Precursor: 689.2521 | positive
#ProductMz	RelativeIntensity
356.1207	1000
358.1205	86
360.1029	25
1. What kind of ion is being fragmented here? [2M+Na]+
2. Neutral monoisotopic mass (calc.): 333.1311
3. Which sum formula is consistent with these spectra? C17H20FN3OS
4. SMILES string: N(Cc1ccccc1F)(C(=O)NC(C)c1csc(C)n1)C1CC1
5. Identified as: 1-cyclopropyl-1-[(2-fluorophenyl)methyl]-3-[1-(2-methyl-1,3-thiazol-4-yl)ethyl]urea
6. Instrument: Bruker timsTOF Pro 2
7. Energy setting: 20/40/60 eV combined
8. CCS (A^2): 248.9
